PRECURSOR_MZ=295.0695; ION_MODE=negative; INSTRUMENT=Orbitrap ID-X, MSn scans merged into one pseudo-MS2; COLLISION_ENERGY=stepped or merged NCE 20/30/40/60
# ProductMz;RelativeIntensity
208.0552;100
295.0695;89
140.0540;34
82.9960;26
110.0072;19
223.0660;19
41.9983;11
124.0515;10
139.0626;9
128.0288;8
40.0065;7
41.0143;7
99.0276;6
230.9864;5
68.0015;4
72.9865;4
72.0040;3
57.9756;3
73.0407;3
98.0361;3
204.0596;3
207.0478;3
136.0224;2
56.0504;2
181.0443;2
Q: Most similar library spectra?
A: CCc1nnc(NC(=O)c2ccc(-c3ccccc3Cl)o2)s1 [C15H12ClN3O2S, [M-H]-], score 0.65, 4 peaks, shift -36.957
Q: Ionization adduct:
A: [M-H]-
Q: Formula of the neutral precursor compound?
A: C12H16N4OS2
Q: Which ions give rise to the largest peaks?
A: 140.0540 C7H10NS-, 128.0288 C4H6N3S-, 82.9960 C4H3S-, 41.9983 CNO-, 41.0143 CHN2-
Q: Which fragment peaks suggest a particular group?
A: 41.9983 = cyanate
Q: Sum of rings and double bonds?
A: 7
Q: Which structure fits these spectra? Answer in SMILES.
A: CCc1nnc(NC(=O)N(C)C(C)c2cccs2)s1
